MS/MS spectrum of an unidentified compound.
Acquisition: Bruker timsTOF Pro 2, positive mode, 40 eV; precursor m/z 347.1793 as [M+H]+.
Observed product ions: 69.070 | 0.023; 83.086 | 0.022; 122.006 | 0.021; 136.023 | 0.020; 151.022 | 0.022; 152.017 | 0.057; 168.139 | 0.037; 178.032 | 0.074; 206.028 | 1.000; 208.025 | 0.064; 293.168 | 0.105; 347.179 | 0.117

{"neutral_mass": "346.1715", "precursor_ion": "C19H27N2O2S+", "fragments": "293.168 C16H25N2OS+, 206.028 C10H8NO2S+, 178.032 C9H8NOS+", "formula": "C19H26N2O2S", "rdbe": "8", "groups": "amide, lactam, thioether, benzene ring", "smiles": "CCCC1CCCN(C(=O)c2ccc3c(c2)NC(=O)CCS3)CC1"}
